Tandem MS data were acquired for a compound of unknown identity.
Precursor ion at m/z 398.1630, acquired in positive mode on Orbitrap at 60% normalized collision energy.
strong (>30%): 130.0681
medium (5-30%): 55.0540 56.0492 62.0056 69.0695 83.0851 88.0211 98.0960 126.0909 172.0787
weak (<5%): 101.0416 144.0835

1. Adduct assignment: [M+H]+
2. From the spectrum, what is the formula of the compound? C20H23N5O2S
3. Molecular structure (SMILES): COc1ccc(-c2nnc3ccc(SCC(=O)N4CCC(C)CC4)nn23)cc1
